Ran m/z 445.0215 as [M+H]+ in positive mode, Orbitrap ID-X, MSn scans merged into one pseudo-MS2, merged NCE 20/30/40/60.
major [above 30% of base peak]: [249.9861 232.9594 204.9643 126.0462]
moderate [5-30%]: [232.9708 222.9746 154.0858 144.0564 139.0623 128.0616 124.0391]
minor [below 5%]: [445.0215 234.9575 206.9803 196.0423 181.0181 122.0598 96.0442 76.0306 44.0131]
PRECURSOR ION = C20H18BrN2O3S+
FRAGMENTS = 249.9861 C11H9BrNO+, 232.9594 C11H6BrO+, 126.0462 C10H6+
FORMULA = C20H17BrN2O3S
SMILES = COc1ccc(NC(=S)NC(=O)c2cccc3c(Br)cccc23)c(OC)c1
